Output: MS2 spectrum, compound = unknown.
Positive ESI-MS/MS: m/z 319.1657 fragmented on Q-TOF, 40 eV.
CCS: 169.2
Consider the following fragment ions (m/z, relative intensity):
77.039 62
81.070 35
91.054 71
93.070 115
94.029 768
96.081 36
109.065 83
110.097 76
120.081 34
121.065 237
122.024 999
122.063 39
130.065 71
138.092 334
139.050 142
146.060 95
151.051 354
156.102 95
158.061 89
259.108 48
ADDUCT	[M+H]+
FORMULA	C17H22N2O4
SMILES	C1CN(C(=O)c2ncccc2OC(C)C)CCC12CC2C(=O)O
